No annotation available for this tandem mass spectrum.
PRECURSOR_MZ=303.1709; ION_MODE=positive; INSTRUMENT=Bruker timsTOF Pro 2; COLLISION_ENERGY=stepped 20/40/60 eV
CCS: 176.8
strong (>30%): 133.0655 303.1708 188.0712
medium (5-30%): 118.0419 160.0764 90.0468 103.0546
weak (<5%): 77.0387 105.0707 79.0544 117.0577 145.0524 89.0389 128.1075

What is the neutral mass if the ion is [M+H]+? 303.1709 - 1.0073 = 302.1636 Da.
Mass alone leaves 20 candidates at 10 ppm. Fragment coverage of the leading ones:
C10H22N8OS -0.3 ppm, 92%
C8H24FN6O3P +1.6 ppm, 86%
C17H22N2O3 +1.9 ppm, 100%
C11H23N6O2P +5.3 ppm, 76%
C10H19FN8O2 +7.0 ppm, 93%
C17H22N2O3 is favoured by the fragmentation data (+1.9 ppm; RDBE 8).
Sub-formulas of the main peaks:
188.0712 C11H10NO2+, loss of C6H13NO
160.0764 C10H10NO+, loss of C7H13NO2
145.0524 C9H7NO+, loss of C8H16NO2
117.0577 C8H7N+, loss of C9H16NO3
90.0468 C7H6+, loss of C10H17N2O3
79.0544 C6H7+, loss of C11H16N2O3
77.0387 C6H5+, loss of C11H18N2O3; phenyl
The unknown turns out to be (1-{[2-(4-methoxyphenyl)-1,3-oxazol-4-yl]methyl}piperidin-4-yl)methanol; its formula is C17H22N2O3 and its SMILES is COc1ccc(-c2nc(CN3CCC(CO)CC3)co2)cc1.
